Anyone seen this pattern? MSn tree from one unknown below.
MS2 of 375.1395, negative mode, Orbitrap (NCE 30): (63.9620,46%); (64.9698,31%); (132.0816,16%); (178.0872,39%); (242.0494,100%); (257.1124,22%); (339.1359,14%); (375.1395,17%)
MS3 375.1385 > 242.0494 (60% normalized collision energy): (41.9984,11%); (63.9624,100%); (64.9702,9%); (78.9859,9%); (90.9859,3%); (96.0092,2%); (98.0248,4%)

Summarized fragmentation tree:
C19H23N2O4S- -(C9H11N)-> C10H12NO4S-
Precursor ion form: [M-H]-
What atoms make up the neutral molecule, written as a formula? C19H24N2O4S
Candidate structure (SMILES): O=S1(=O)CCC2(CC1)CC2C(=O)NCC(=O)N1CCCc2ccccc21
